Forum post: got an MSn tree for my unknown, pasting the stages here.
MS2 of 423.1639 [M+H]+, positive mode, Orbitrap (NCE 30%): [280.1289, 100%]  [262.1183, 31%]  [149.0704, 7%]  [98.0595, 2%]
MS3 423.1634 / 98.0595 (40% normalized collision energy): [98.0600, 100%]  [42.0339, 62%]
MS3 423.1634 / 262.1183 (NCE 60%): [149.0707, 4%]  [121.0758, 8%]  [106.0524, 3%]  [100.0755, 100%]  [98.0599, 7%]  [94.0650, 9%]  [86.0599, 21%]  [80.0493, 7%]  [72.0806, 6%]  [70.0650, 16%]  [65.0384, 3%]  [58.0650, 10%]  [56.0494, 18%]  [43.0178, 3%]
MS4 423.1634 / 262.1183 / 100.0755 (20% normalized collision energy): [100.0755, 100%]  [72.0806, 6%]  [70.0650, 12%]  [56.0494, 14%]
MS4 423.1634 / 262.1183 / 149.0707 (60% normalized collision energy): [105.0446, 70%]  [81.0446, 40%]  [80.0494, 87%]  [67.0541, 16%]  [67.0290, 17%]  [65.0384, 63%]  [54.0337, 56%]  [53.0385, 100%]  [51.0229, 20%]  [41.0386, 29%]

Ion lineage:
C20H22F3N4O3+, minus C15H14F3N3O2 gives C5H8NO+
C20H22F3N4O3+, minus C7H6F3N gives C13H16N3O3+, minus C8H6N2O2 gives C5H10NO+
C20H22F3N4O3+, minus C7H6F3N gives C13H16N3O3+, minus C5H7NO2 gives C8H9N2O+
formula	C20H21F3N4O3
smiles	FC(F)(F)c1cccc(NC(=O)Cn2nc(C(=O)N3CCOCC3)cc2C2CC2)c1
